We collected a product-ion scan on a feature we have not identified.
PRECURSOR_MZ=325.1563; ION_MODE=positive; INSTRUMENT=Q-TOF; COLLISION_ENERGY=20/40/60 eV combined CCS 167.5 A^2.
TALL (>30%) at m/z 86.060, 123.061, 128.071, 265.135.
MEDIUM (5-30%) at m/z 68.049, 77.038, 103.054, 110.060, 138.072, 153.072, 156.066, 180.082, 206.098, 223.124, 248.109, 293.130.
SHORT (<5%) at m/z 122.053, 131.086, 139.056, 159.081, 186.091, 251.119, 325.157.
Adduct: [M+H]+
Neutral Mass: 324.1485
Precursor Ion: C16H22FN2O4+
Formula: C16H21FN2O4
Smiles: COCc1cc(CNC(=O)C2CC(O)CN2C(C)=O)ccc1F
